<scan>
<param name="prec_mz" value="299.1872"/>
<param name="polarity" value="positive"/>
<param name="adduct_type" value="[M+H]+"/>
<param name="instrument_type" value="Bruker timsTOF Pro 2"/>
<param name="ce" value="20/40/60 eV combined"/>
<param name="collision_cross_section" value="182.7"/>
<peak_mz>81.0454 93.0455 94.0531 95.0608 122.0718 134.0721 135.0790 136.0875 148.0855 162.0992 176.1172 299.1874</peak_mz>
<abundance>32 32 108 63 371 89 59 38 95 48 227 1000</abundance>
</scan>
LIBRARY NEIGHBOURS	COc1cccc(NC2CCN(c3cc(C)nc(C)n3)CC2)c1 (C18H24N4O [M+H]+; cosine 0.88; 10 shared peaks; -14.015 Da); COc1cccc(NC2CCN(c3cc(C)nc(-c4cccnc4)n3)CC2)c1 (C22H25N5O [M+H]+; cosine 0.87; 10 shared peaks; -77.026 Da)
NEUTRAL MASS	298.1794
FORMULA	C17H22N4O
GROUPS	methoxy, aniline nitrogen, benzene ring, piperidine, pyrimidine
SMILES	COc1cccc(NC2CCN(c3ccnc(C)n3)CC2)c1
